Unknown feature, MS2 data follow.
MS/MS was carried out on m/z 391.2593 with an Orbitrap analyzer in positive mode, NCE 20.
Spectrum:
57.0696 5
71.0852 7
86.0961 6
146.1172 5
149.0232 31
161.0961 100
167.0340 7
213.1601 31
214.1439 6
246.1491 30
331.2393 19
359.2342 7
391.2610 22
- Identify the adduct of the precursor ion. [M+H]+
- What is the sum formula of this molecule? C22H34N2O4
- Candidate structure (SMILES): COC(=O)C(CC(C)C)NC(=O)CCCNC(=O)c1ccc(C(C)(C)C)cc1
